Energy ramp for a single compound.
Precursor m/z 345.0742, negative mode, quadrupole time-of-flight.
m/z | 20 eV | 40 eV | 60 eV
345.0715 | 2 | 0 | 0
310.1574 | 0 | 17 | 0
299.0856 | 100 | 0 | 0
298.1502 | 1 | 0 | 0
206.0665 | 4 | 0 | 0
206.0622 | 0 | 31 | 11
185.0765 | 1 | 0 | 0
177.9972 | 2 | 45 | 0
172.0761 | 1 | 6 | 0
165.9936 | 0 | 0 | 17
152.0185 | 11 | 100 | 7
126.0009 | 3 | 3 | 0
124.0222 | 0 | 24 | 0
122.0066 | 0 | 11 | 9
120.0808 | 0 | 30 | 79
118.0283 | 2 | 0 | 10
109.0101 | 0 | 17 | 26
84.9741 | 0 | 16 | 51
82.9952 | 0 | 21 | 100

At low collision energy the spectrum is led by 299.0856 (C16H15N2O2S-); at high energy, 82.9952 (C4H3S-) takes over.
Question: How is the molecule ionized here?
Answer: [M-H]-
Question: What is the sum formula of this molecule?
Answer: C17H18N2O2S2
Question: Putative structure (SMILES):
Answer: Cc1ccc(NC(=O)C2CSCN2C(=O)c2ccsc2)c(C)c1
